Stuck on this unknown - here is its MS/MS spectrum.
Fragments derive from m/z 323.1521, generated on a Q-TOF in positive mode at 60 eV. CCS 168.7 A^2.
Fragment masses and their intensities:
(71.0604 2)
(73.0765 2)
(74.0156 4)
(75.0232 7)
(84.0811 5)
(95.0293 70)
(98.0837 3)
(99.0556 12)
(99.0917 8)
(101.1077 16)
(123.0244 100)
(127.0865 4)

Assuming [M+H]+, subtracting the adduct gives 323.1521 - 1.0073 = 322.1448 Da for the neutral.
Formula: C15H19FN4O3, +2.2 ppm, RDBE 8 (one of 38 candidates at 10 ppm).
Fragments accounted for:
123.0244 C7H4FO+, loss of C8H16N4O2
101.1077 C5H13N2+, loss of C10H7FN2O3
99.0917 C5H11N2+, loss of C10H9FN2O3
99.0556 C4H7N2O+, loss of C11H13FN2O2
95.0293 C6H4F+, loss of C9H16N4O3
Fragment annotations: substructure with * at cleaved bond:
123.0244 *C(=O)c1cccc(F)c1
101.1077 *N1CCCN(*)CC1
99.0917 *N1CCCN(*)CC1
95.0293 *c1cccc(F)c1
We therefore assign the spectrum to C1CCN(C(N)=O)CCN1C(=O)CNC(=O)c1cccc(F)c1, a compound of formula C15H19FN4O3.
